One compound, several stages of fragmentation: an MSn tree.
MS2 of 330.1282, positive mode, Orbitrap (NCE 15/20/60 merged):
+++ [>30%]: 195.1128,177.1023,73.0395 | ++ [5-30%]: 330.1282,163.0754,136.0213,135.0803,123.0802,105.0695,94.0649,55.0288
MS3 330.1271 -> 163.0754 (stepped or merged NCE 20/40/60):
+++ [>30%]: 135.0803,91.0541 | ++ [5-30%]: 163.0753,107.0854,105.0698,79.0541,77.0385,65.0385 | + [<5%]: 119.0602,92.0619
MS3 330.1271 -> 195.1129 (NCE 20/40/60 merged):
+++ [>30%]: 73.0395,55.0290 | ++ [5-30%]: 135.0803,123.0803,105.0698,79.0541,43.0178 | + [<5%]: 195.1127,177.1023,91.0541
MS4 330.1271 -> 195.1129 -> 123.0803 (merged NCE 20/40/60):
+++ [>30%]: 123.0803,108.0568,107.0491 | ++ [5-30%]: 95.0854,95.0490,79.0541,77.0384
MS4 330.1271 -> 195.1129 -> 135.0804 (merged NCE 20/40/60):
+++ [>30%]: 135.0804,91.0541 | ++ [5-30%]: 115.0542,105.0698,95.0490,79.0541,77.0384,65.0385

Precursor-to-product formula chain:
C17H20N3O2S+ -(C7H9N3S)-> C10H11O2+
C17H20N3O2S+ -(C7H5NS)-> C10H15N2O2+ -(C2H4N2O)-> C8H11O+
C17H20N3O2S+ -(C7H5NS)-> C10H15N2O2+ -(CH4N2O)-> C9H11O+
- Ion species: [M+H]+
- Anyone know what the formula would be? C17H19N3O2S
- Structural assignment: Cc1ccc(C)c(OCC(=O)NNC(=S)Nc2ccccc2)c1
